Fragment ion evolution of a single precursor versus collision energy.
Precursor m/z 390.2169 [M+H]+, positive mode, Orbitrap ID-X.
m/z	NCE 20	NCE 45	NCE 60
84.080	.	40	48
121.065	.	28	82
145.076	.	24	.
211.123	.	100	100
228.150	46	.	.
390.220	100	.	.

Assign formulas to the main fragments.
228.150 C14H18N3+, 211.123 C14H15N2+, 145.076 C9H9N2+, 121.065 C8H9O+, 84.080 C5H10N+
What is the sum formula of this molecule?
C24H27N3O2
Connectivity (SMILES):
c1ccc2c(N(C(=O)CCc3ccc(OC)cc3)C3CCCNC3)nccc2c1
What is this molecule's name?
R-IMPP
